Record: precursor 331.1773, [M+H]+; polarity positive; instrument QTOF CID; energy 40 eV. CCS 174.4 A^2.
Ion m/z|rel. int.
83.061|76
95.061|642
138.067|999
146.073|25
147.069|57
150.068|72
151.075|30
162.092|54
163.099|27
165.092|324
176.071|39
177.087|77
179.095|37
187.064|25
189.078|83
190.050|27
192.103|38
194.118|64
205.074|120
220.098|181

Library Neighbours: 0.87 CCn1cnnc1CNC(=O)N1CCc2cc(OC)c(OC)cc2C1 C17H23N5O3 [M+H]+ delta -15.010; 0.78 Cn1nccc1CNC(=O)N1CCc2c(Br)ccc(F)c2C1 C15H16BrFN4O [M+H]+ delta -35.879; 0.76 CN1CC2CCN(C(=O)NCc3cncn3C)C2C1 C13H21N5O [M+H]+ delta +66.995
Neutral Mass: 330.1692
Formula: C17H22N4O3
Fragments: 165.092 C10H13O2+, 138.067 C6H8N3O+, 95.061 C5H7N2+
Smiles: COc1cc2c(cc1OC)CN(C(=O)NCc1ccnn1C)CC2
